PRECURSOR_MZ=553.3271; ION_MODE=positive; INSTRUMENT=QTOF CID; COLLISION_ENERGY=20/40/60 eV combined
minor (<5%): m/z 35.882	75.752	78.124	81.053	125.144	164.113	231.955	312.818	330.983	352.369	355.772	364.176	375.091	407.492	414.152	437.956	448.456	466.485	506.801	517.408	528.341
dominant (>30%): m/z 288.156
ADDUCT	[2M+Na]+
FORMULA	C15H23NO3
SMILES	COc1ccccc1OC(C)CNC(=O)CC(C)C
NAME	N-[2-(2-methoxyphenoxy)propyl]-3-methylbutanamide
